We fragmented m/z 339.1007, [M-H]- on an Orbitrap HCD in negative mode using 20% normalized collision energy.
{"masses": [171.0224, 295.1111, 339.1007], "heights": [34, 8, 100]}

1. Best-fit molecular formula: C15H20N2O5S
2. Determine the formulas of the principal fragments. 295.1111 C14H19N2O3S-
3. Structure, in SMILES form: S(N)(=O)(=O)c1ccc(NC(=O)CCC2CC(C)(C)OC2=O)cc1
4. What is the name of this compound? 3-(5,5-dimethyl-2-oxooxolan-3-yl)-N-(4-sulfamoylphenyl)propanamide
